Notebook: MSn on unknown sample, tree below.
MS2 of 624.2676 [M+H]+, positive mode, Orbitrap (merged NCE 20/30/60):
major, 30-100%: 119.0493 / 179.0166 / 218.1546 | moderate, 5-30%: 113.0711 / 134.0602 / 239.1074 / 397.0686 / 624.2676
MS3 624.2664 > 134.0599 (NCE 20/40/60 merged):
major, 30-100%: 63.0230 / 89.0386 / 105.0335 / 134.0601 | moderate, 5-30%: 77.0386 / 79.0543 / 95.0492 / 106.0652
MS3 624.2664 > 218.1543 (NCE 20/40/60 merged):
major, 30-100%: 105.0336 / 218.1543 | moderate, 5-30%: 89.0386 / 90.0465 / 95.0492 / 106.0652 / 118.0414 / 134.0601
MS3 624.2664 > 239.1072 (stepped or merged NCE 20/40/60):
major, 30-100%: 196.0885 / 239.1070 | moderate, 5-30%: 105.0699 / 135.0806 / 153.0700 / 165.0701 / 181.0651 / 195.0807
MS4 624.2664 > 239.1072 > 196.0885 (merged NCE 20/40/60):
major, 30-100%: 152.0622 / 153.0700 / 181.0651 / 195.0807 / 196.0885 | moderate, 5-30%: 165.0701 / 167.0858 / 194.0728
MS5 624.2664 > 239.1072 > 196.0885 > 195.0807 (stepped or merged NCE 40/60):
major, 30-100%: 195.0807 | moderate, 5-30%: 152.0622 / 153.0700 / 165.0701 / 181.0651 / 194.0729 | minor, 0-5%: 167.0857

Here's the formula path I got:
C32H42N5O4S2+ -(C24H34N4O3S2)-> C8H8NO+
C32H42N5O4S2+ -(C18H22N4O3S2)-> C14H20NO+
1. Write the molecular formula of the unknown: C32H41N5O4S2
2. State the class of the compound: Benzenoids > Benzene and substituted derivatives > Toluenes
3. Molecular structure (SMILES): COc1cc(C)c(Sc2cnc(NC(=O)c3ccc(CNC(C)C(C)(C)C)cc3)s2)cc1C(=O)N1CCN(C(C)=O)CC1
